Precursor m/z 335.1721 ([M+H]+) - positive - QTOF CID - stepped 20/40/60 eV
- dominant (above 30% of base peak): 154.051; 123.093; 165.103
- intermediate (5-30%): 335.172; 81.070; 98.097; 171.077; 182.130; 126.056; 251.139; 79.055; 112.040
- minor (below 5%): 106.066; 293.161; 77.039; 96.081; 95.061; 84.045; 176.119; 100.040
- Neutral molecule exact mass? 334.1641
- What's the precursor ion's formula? C16H23N4O4+
- m/z 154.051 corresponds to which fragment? C7H8NO3+
- Formula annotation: C16H22N4O4
- Structural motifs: amide; imide
- Any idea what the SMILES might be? Cc1nc(C2(NC(=O)CCN3C(=O)CCC3=O)CCCCC2)no1
